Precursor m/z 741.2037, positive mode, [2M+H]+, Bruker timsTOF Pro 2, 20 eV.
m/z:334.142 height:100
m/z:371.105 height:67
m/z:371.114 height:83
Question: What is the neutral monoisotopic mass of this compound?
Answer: 370.0987
Question: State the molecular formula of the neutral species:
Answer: C19H18N2O4S
Question: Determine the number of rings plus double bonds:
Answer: 12
